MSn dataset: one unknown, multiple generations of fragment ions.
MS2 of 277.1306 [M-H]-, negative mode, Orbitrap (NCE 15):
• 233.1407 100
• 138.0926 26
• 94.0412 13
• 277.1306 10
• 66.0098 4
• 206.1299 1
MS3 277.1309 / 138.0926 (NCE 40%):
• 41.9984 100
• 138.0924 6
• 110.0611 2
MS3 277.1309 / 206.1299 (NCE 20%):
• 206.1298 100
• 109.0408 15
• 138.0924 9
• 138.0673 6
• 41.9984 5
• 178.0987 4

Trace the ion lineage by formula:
C13H17N4O3-, minus C5H5N3O2 gives C8H12NO-
Give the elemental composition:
C13H18N4O3
Deduced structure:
Cn1ncc(CNC(=O)C2(C(=O)O)CC3(CCC3)C2)n1
